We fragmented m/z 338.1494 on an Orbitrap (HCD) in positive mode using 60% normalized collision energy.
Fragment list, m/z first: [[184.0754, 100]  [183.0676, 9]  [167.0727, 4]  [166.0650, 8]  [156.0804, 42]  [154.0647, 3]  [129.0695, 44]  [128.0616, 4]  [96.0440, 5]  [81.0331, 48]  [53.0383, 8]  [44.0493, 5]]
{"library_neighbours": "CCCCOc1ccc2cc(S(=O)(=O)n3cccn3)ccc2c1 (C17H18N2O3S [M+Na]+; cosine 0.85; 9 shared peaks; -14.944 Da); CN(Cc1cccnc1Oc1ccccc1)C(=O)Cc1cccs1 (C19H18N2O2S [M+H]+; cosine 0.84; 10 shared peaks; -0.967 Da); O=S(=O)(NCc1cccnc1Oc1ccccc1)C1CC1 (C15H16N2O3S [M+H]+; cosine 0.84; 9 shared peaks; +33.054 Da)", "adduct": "[M+H]+", "candidate_formulas": "C19H19N3O3 (-1.5 ppm), C12H25ClN5O2P (-3.9 ppm), C13H25Cl2N5O (-4.4 ppm); 26 CHNOPSFCl formulas within 5 ppm", "formula": "C19H19N3O3", "groups": "urea; benzene ring; pyridine; furan", "smiles": "c1cccc(Oc2ncccc2CN(C)C(=O)NCc2ccco2)c1", "name": "3-[(FURAN-2-YL)METHYL]-1-METHYL-1-[(2-PHENOXYPYRIDIN-3-YL)METHYL]UREA"}
